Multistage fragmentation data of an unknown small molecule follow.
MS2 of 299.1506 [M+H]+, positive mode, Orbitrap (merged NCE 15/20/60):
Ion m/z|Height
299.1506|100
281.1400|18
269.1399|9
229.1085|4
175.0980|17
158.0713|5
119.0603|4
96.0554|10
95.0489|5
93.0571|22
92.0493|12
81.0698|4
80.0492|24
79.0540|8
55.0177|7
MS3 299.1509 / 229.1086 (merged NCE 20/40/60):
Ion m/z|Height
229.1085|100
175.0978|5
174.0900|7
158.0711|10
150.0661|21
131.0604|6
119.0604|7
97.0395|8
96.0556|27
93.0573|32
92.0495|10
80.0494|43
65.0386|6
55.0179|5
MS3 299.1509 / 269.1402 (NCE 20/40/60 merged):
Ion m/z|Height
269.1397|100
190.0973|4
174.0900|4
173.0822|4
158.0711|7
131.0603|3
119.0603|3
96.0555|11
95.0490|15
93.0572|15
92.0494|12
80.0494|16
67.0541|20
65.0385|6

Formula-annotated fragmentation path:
C16H19N4O2+, minus C4H6O gives C12H13N4O+
C16H19N4O2+, minus CH2O gives C15H17N4O+
1. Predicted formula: C16H18N4O2
2. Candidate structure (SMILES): O=C(Nc1cnn(Cc2ccncc2)c1)C1CC12CCOC2
